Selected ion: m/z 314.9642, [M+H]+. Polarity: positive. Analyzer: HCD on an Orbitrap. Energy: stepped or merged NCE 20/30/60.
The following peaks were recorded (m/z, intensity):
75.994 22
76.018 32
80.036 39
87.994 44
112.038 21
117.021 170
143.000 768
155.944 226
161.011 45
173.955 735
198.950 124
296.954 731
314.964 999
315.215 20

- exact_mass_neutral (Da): 313.9570
- Identify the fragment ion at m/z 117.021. C4H6ClN2+
- Suggest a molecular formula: C10H8BrClN4O
- Compound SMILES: Cn1ncc(Cl)c1C(=O)Nc1ccc(Br)cn1
